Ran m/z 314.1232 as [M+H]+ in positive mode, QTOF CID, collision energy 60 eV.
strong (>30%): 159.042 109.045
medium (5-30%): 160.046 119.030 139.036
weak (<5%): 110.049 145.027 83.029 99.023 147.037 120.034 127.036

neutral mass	313.1150
precursor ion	C13H15F3N5O+
fragments	159.042 C8H6F3+, 139.036 C8H5F2+, 109.045 C7H6F+
formula	C13H14F3N5O
rdbe	8
groups	amide; benzene ring; trifluoromethyl
smiles	Cc1nnnn1CC(=O)N(C)Cc1cccc(C(F)(F)F)c1
